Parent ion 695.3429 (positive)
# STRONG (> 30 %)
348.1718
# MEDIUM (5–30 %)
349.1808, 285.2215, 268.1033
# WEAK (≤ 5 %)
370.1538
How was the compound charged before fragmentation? [2M+H]+. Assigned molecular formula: C18H25N3O2S. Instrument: Bruker timsTOF Pro 2. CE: 20 eV.
